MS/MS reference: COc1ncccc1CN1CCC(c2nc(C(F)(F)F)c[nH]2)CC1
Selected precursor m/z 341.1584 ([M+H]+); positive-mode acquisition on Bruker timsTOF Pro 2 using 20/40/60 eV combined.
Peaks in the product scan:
strong (>30%): 341.160 [C16H20F3N4O+] 92.050 122.061 [C7H8NO+]
medium (5-30%): 94.066
weak (<5%): 124.076 [C7H10NO+] 218.091 [C9H11F3N3+] 65.039 110.061 [C6H8NO+]
